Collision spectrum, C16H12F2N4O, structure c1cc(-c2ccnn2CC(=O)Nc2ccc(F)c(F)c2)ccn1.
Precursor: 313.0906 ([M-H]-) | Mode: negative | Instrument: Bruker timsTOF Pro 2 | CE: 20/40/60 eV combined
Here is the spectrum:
313.0909:100
184.0519:10
158.0725:11
156.0573:34
155.0494:6
154.0115:22
144.0571:19
129.0461:2
128.0322:9
116.0507:2
78.0354:3
